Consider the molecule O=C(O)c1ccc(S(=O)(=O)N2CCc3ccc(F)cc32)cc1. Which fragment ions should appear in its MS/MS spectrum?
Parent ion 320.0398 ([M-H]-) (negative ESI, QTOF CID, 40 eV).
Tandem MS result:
Peak m/z	Abund	Ion
76.032	246	C6H4-
120.022	40	C7H4O2-
136.057	169	C8H7FN-
139.994	999	C6H4O2S-
